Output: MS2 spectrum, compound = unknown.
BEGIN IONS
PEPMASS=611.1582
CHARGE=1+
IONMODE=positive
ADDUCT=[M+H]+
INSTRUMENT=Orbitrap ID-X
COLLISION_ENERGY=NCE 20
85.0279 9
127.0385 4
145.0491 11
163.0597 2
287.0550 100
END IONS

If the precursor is [M+H]+, then M = 611.1582 - 1.0073 = 610.1509 Da.
Accurate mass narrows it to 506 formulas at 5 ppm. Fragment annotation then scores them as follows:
C25H29F3O14 0.0 ppm, 100%
C31H30O11S +0.1 ppm, 100%
C19H22F4N10O9 +0.3 ppm, 100%
C27H30O16 -4.0 ppm, 100%
Tie-break: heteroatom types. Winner C27H30O16 (-4.0 ppm, RDBE 13); runner-up C25H29F3O14 needs more element kinds.
Peak-by-peak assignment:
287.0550 C15H11O6+, loss of C12H20O10
145.0491 C6H9O4+, loss of C21H22O12
127.0385 C6H7O3+, loss of C21H24O13
85.0279 C4H5O2+, loss of C23H26O14
npclassifier: Shikimates and Phenylpropanoids; Flavonoids; Flavonols
Here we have Kaempferol 3-O-gentiobioside, C27H30O16, whose SMILES is O=c1c(OC2OC(COC3OC(CO)C(O)C(O)C3O)C(O)C(O)C2O)c(-c2ccc(O)cc2)oc2cc(O)cc(O)c12.
